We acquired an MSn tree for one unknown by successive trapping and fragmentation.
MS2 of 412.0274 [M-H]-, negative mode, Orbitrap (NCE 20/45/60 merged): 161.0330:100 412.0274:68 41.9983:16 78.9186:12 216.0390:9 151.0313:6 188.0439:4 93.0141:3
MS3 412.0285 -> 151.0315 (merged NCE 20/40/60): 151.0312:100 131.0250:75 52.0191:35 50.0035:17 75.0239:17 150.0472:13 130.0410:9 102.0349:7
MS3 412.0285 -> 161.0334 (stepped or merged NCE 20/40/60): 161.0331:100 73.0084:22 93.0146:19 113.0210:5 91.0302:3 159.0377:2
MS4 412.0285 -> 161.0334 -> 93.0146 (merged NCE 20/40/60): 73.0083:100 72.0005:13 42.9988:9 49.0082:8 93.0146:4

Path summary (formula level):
C17H14BrF3N3O- -(C11H10BrNO)-> C6H4F3N2-
1. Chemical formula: C17H15BrF3N3O
2. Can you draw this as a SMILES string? O=C(N1CCc2[nH]nc(C(F)(F)F)c2C1)C1(c2ccc(Br)cc2)CC1
3. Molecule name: 5-[1-(4-bromophenyl)cyclopropanecarbonyl]-3-(trifluoromethyl)-1H,4H,5H,6H,7H-pyrazolo[4,3-c]pyridine
